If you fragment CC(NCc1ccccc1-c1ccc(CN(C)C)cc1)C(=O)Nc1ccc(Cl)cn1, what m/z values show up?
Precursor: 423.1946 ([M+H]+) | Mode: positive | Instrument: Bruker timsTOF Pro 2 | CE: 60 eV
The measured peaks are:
> 129.022/2 = C5H6ClN2+
> 155.037/2 = C7H8ClN2+
> 165.070/11 = C13H9+
> 166.078/14 = C13H10+
> 177.070/3 = C14H9+
> 178.078/40 = C14H10+
> 179.086/100 = C14H11+
> 181.100/8 = C14H13+
> 194.097/2 = C14H12N+
> 207.104/3 = C15H13N+
> 222.128/3 = C16H16N+
